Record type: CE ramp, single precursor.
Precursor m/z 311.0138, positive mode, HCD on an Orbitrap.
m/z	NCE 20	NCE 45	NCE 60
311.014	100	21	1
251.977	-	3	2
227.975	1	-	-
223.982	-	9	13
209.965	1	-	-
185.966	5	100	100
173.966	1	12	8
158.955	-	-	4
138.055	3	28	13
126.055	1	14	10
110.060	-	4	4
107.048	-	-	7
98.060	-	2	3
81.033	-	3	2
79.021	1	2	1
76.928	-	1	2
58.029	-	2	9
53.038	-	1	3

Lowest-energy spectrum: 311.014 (C11H12BrN4O2+) on top. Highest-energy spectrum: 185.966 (C5H5BrN3+) on top.
ADDUCT	[M+H]+
FRAGMENTS	223.982 C8H7BrN3+; 185.966 C5H5BrN3+; 173.966 C4H5BrN3+; 138.055 C7H8NO2+; 126.055 C6H8NO2+
FORMULA	C11H11BrN4O2
SMILES	CN1C(=O)C2CN(c3ncc(Br)cn3)CC2C1=O
